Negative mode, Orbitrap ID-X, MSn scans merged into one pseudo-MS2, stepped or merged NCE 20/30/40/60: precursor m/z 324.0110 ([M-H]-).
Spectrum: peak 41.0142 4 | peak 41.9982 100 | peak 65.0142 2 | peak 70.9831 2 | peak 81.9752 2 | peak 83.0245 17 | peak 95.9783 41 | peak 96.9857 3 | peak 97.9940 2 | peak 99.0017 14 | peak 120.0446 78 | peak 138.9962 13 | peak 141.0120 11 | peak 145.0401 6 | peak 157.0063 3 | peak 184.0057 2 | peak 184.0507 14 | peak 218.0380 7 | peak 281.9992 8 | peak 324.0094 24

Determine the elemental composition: C12H11N3O4S2
Write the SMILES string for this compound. CC(=O)Nc1ncc(S(=O)(=O)NC(=O)c2ccccc2)s1
